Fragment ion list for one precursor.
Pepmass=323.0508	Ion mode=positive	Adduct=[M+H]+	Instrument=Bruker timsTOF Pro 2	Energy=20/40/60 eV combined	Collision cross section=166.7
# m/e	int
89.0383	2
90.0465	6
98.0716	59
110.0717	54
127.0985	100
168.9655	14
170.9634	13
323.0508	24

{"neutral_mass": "322.0429", "formula": "C13H15BrN4O", "groups": "amide, benzene ring, aryl bromide", "name": "2-(3-bromophenyl)-N-[(4,5-dimethyl-4H-1,2,4-triazol-3-yl)methyl]acetamide", "smiles": "Cc1nnc(CNC(=O)Cc2cccc(Br)c2)n1C"}
